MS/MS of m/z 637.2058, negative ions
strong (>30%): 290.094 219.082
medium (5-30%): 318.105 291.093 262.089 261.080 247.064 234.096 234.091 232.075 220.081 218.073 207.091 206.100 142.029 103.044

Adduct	[2M-H]-
Formula	C17H13N5O2
Fragments	234.091 C16H12NO-; 142.029 C9H4NO-; 103.044 C7H5N-
Rdbe	14
Smiles	Cc1ccc2oc(C(=O)Nc3cccc(-c4nnn[nH]4)c3)cc2c1
Instrument	Bruker timsTOF Pro 2
Collision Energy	60 eV
Ccs	261.3
